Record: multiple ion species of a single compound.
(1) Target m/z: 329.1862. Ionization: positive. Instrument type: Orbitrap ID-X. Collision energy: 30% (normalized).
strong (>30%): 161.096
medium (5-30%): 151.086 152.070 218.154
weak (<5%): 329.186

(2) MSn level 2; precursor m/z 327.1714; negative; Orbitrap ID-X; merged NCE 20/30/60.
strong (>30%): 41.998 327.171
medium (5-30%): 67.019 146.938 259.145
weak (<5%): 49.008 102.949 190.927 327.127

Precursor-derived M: 328.1789 from 329.1862 as [M+H]+; 328.1787 from 327.1714 as [M-H]-.
Chemical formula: C19H24N2O3. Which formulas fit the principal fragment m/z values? from the [M-H]- precursor, 259.145 C15H19N2O2-, 67.019 C4H3O-, 41.998 CNO-. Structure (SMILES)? CC(C)(C)c1ccc(C(=O)NCCCNC(=O)c2ccco2)cc1. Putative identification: N-{3-[(4-tert-butylbenzoyl)amino]propyl}-2-furamide.
